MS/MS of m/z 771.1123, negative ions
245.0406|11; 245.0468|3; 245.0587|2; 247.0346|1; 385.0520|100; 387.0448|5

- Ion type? [2M-H]-
- State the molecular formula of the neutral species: C13H17F3N2O4S2
- Which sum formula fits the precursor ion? C26H33F6N4O8S4-
- SMILES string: O=C(COCC(F)(F)F)N1CCC(NS(=O)(=O)c2cccs2)CC1
- Instrument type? Bruker timsTOF Pro 2
- Energy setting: 20/40/60 eV combined
- CCS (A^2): 257.1
